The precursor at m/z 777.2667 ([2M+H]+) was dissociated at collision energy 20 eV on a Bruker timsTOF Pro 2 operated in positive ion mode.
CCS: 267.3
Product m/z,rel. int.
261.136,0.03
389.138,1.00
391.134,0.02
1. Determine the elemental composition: C19H21ClN4O3
2. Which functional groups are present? amide, benzene ring, pyrazole, aryl chloride
3. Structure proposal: CCC(CNC(=O)c1cc(Cn2cc(C)cn2)on1)Oc1ccccc1Cl
